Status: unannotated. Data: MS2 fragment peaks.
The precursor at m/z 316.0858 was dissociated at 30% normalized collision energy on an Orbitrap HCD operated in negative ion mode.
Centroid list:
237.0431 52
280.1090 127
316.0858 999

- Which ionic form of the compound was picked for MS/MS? [M-H]-
- State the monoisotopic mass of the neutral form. 317.0931
- Top-ranked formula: C16H16ClN3O2
- Assigned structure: CCCC(=O)Nc1ccc(Cl)c(NC(=O)c2ccncc2)c1
